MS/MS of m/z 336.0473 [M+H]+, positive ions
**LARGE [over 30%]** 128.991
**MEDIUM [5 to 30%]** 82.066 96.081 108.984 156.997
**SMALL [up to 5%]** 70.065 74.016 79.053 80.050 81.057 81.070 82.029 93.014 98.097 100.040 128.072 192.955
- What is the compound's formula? C13H15ClFNO4S
- Resolved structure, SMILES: CC1CN(S(=O)(=O)c2cc(F)cc(Cl)c2)CCC1C(=O)O
- Compound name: 1-(3-chloro-5-fluorobenzenesulfonyl)-3-methylpiperidine-4-carboxylic acid
- Instrument: Bruker timsTOF Pro 2
- Energy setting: 60 eV
- Collision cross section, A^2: 167.3
